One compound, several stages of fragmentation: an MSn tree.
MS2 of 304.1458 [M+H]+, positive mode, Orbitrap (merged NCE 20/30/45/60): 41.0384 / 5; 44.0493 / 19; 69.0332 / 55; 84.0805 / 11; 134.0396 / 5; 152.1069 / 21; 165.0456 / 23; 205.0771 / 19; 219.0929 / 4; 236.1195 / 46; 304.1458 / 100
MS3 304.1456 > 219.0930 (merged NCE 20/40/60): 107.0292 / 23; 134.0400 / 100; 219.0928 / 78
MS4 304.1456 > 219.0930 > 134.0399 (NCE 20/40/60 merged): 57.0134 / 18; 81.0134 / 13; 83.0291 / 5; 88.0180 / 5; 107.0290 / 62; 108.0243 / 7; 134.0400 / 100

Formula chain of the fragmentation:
C16H19FN3O2+ -(C4H7NO)-> C12H12FN2O+
Q: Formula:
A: C16H18FN3O2
Q: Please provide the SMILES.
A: CN(CC1CN(c2nc3ccc(F)cc3o2)C1)C(=O)C1CC1
